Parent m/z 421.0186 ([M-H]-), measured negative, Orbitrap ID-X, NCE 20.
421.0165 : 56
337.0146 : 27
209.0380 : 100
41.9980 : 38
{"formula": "C19H16Cl2N2O3S", "rdbe": "12", "smiles": "O=C(NCCCNC(=O)c1cccs1)c1ccc(-c2ccc(Cl)c(Cl)c2)o1"}
